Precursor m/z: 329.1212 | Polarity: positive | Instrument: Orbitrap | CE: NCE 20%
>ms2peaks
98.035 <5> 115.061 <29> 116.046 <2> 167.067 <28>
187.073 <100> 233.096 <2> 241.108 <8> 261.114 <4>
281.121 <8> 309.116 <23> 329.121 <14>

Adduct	[M+H]+
Formula	C14H15F3N4O2
Smiles	CC(C)(C(=O)NCc1n[nH]c(=O)[nH]1)c1cccc(C(F)(F)F)c1
